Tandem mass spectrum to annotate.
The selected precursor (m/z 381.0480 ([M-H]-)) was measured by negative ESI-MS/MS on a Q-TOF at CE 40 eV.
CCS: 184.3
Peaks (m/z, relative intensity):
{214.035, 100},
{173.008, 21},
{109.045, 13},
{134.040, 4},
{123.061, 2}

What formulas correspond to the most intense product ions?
214.035 C9H9FNO2S-; 173.008 C7H6FO2S-
Formula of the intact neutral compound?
C17H16ClFN2O3S
Known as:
N-[1-(2-chlorophenyl)-2-oxopyrrolidin-3-yl]-4-fluoro-2-methylbenzene-1-sulfonamide
Give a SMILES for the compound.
Cc1cc(F)ccc1S(=O)(=O)NC1CCN(c2ccccc2Cl)C1=O
